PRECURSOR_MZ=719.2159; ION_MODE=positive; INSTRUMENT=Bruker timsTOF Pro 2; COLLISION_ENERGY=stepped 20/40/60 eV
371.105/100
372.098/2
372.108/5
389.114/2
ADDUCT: [2M+Na]+
FORMULA: C17H20N2O4S
